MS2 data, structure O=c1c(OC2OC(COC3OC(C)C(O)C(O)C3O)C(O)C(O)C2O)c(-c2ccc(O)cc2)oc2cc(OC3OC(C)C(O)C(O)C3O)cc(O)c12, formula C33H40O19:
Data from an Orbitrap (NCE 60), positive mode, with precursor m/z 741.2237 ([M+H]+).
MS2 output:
71.049:7 (C4H7O+)
85.028:7 (C4H5O2+)
287.055:100 (C15H11O6+)
